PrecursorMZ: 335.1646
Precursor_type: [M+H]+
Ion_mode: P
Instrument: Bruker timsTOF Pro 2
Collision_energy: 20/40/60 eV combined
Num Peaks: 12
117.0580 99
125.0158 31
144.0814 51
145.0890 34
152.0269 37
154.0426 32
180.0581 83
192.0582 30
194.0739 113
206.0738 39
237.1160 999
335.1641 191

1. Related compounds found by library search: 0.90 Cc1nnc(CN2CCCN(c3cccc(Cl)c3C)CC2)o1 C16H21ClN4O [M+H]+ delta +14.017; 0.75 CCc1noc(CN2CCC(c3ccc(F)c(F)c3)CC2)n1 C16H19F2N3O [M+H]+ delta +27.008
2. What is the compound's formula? C17H23ClN4O
3. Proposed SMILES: CCc1nnc(CN2CCCN(c3cccc(Cl)c3C)CC2)o1
